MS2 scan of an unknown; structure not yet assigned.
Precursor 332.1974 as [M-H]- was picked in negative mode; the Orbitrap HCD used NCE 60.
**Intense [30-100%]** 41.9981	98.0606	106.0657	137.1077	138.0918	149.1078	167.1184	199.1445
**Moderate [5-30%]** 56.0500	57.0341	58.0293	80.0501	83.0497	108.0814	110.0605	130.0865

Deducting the [M-H]- adduct from the precursor gives 332.1974 + 1.0073 = 333.2047 Da.
Searched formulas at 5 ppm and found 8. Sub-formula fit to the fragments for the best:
C12H28N7O2P +1.4 ppm, 100%
C18H27N3O3 -1.7 ppm, 100%
C11H24FN9O2 +2.9 ppm, 100%
Parsimony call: C18H27N3O3 (-1.7 ppm, RDBE 7) beats C12H28N7O2P, which covers the fragments equally but needs more heteroatom kinds.
Subformula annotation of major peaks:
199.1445 C10H19N2O2-, loss of C8H7NO
167.1184 C9H15N2O-, loss of C9H11NO2
138.0918 C8H12NO-, loss of C10H14N2O2
137.1077 C8H13N2-, loss of C10H13NO3
98.0606 C5H8NO-, loss of C13H18N2O2
Explained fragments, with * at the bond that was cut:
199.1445 *N1CCCC(C(=O)NC(C)COC)C1
167.1184 *CC(C)NC(=O)C1CCCN(*)C1
The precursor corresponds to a C18H27N3O3 species with structure O=C(Nc1cccc(C)c1)N1CCCC(C(=O)NC(C)COC)C1.
